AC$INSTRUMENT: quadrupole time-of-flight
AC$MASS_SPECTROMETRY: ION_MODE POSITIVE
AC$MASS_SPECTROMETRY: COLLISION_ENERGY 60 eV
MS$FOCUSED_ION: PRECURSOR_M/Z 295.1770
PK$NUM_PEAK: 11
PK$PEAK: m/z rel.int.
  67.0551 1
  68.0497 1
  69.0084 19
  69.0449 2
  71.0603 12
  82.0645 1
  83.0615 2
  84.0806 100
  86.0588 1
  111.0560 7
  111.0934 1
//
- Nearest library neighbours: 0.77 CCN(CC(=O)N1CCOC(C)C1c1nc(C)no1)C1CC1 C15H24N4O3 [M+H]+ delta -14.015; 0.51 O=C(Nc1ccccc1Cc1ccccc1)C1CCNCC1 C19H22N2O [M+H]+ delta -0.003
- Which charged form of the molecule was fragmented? [M+H]+
- Exact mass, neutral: 294.1692
- Formulas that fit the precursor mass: C14H22N4O3 (+1.8 ppm), C12H24F2N4S (+2.5 ppm), C13H26O7 (+6.4 ppm), C12H19FN8 (-6.6 ppm), C11H26N4O3S (-9.6 ppm); 13 CHNOPSFCl formulas within 10 ppm
- Which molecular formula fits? C14H22N4O3
- Interpreted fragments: 111.0560 C5H7N2O+, 84.0806 C5H10N+, 71.0603 C3H7N2+, 69.0084 C2HN2O+
- Structure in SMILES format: C(CCC(=O)NC1CCCCNC1=O)c1nc(CC)no1
- Compound: 4-(3-ethyl-1,2,4-oxadiazol-5-yl)-N-(2-oxoazepan-3-yl)butanamide
